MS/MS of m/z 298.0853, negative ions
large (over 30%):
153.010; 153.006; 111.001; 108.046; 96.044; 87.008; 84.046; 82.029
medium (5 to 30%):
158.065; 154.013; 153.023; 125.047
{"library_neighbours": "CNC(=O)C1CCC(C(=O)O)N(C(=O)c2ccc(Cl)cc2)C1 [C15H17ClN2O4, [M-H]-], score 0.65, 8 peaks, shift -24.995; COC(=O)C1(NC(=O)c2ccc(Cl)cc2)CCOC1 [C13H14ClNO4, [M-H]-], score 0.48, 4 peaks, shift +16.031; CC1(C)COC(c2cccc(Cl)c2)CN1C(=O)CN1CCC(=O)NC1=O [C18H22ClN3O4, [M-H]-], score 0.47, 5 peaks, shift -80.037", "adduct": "[M-H]-", "formula": "C14H18ClNO4", "precursor_ion": "C14H17ClNO4-", "groups": "carboxylic acid, alcohol, tertiary amine, benzene ring, morpholine, aryl chloride", "smiles": "CC(O)(CN1CCOC(c2cccc(Cl)c2)C1)C(=O)O", "instrument": "Bruker timsTOF Pro 2", "collision_energy": "60 eV", "ccs": "171.0"}
